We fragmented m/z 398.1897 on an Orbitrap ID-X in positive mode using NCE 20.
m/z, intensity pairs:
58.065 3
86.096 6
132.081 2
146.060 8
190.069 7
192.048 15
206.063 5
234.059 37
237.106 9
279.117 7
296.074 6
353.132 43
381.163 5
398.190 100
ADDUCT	[M+H]+
PRECURSOR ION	C22H28N3O2S+
FORMULA	C22H27N3O2S
GROUPS	amide; secondary amine; thioether; benzene ring
SMILES	CCNC(C)CNC(=O)c1ccccc1SCC(=O)N1CCc2ccccc21
